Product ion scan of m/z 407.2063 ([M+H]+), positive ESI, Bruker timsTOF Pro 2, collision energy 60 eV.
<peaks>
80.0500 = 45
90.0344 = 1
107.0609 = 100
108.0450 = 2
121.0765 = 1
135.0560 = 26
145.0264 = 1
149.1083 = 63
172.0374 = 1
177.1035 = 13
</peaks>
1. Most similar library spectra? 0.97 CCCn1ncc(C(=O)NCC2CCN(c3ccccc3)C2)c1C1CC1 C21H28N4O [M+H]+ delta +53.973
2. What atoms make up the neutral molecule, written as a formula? C21H25F3N4O
3. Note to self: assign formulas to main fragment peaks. 177.1035 C10H13N2O+, 135.0560 C7H7N2O+, 107.0609 C6H7N2+, 80.0500 C5H6N+
4. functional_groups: amide; aniline nitrogen; benzene ring; pyrrolidine; pyrazole; trifluoromethyl
5. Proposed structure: CCCn1ncc(C(=O)NC2CCN(c3ccc(C(F)(F)F)cc3)C2)c1C1CC1
